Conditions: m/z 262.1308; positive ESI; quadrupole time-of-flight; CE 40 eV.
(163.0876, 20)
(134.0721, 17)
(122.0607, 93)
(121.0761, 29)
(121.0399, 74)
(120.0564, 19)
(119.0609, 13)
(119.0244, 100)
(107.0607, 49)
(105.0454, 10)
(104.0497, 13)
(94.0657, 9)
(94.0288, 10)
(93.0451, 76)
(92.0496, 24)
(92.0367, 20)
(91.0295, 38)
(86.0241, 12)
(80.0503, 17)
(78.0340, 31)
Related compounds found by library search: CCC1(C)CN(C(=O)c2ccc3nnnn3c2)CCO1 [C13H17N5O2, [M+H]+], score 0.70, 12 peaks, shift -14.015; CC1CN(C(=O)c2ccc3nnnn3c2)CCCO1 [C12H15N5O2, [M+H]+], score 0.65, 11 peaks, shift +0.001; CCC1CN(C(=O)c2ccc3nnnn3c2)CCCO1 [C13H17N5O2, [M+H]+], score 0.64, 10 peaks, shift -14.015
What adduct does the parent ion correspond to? [M+H]+
Formula: C12H15N5O2
Elemental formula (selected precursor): C12H16N5O2+
Formula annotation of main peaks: 122.0607 C7H8NO+; 92.0496 C6H6N+; 86.0241 C3H4NO2+; 80.0503 C5H6N+; 78.0340 C5H4N+
DBE: 8
Structure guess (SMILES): CCC1CN(C(=O)c2ccc3nnnn3c2)CCO1
